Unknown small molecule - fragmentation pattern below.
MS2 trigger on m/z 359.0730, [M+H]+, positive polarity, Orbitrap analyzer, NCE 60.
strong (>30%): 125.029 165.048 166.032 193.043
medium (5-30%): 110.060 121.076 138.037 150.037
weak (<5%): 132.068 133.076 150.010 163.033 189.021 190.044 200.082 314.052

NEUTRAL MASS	358.0655
PRECURSOR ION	C17H16ClN4OS+
FRAGMENTS	190.044 C9H8N3S+
FORMULA	C17H15ClN4OS
RDBE	12
GROUPS	amide, benzene ring, pyridine, thiazole, aryl chloride
SMILES	Cc1ccnc(Nc2ncc(C(=O)Nc3c(C)cccc3Cl)s2)c1
